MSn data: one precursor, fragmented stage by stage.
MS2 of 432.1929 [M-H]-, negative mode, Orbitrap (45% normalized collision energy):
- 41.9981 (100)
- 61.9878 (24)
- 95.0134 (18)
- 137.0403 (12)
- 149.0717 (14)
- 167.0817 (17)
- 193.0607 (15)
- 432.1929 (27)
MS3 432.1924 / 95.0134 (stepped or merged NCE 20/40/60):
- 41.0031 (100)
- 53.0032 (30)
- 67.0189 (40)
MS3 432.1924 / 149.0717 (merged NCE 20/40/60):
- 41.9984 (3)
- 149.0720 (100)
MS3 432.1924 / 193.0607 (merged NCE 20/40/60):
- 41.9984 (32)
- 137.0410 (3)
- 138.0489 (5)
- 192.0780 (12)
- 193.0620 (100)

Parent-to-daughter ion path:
C25H26N3O4-, minus C20H23N3O2 gives C5H3O2-
C25H26N3O4-, minus C17H17NO3 gives C8H9N2O-
C25H26N3O4-, minus C16H17NO gives C9H9N2O3-
1. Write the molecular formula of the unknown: C25H27N3O4
2. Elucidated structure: CC1Cc2cc(-c3ccc(CNC(=O)C4CCC5(CC4)NC(=O)NC5=O)cc3)ccc2O1
